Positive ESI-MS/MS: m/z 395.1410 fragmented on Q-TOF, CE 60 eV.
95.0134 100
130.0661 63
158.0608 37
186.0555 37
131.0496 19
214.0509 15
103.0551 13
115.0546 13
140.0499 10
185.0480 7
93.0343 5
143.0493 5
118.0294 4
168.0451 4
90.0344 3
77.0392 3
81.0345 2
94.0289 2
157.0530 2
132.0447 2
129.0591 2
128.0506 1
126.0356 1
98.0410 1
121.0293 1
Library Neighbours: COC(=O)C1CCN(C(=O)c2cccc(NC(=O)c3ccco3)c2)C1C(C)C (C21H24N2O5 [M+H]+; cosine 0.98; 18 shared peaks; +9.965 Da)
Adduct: [M+H]+
Formula: C22H19FN2O4
Fragments: 186.0555 C11H8NO2+, 168.0451 C8H7FNO2+, 143.0493 C10H7O+, 140.0499 C10H6N+, 131.0496 C9H7O+, 115.0546 C9H7+
Smiles: c1(NC(=O)c2ccco2)cccc(C(=O)Nc2cc(F)ccc2OCC2CC2)c1
